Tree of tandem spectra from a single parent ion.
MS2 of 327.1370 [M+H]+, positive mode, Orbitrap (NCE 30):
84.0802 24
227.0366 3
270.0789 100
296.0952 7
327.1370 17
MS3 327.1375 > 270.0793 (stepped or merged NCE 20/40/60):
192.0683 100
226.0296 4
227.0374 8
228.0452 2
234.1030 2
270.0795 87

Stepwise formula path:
C18H20ClN4+ -(C3H7N)-> C15H13ClN3+
FORMULA: C18H19ClN4
NAME: clozapine
SMILES: c1ccc2c(c1)Nc1ccc(Cl)cc1N=C2N1CCN(C)CC1
